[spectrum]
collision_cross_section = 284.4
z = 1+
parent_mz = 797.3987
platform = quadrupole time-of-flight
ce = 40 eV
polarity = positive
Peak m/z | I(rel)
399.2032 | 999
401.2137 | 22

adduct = [2M+H]+
formula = C21H26N4O4
fragments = 399.2032 C21H27N4O4+
